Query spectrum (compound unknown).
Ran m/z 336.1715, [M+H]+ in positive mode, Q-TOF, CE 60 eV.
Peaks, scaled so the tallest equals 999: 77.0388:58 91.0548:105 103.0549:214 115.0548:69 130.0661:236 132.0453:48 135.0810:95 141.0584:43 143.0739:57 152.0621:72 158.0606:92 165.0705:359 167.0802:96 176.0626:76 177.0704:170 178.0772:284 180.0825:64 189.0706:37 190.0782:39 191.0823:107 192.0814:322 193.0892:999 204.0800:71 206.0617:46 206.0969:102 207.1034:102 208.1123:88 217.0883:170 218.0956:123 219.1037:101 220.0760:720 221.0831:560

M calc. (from [M+H]+): 336.1715 - 1.0073 = 335.1642 Da
37 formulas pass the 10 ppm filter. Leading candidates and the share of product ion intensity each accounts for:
C20H21N3O2 +2.5 ppm, 98%
C12H25N5O4S +4.5 ppm, 74%
C13H18FN9O +7.1 ppm, 90%
C15H19F2N7 -8.3 ppm, 74%
Chosen: C20H21N3O2. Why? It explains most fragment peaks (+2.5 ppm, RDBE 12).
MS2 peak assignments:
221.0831 C15H11NO+, loss of C5H11N2O
220.0760 C15H10NO+, loss of C5H12N2O
193.0892 C14H11N+, loss of C6H11N2O2
192.0814 C14H10N+, loss of C6H12N2O2
130.0661 C9H8N+, loss of C11H14N2O2
Proposed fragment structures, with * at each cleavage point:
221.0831 *c1cccc(NC(=O)C(*)(C)c2ccccc2)c1
220.0760 *c1cccc(NC(=O)C(*)(C)c2ccccc2)c1
Hence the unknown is COC(C)(C(=O)Nc1cccc(Cn2cccn2)c1)c1ccccc1, corresponding to C20H21N3O2.
